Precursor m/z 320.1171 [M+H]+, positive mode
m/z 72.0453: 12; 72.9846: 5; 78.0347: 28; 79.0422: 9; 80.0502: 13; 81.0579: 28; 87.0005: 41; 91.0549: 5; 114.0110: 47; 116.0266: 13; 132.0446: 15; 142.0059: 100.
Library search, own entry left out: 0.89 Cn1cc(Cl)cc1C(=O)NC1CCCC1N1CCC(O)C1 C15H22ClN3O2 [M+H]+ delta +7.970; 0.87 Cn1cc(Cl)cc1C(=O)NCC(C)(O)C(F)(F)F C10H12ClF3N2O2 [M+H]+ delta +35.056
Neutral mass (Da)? 319.1088
Candidate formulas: C12H19FN3O4P (+0.3 ppm), C16H18ClN3O2 (+3.4 ppm), C11H24ClFNO4P (-5.4 ppm), C17H13N5O2 (+9.1 ppm); 52 CHNOPSFCl formulas within 10 ppm
Top-ranked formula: C16H18ClN3O2
Output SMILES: c1(C(=O)Nc2ccc(CC(=O)N(C)C)cc2)cc(Cl)cn1C
MS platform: Bruker timsTOF Pro 2
Which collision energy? 60 eV
CCS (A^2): 184.9
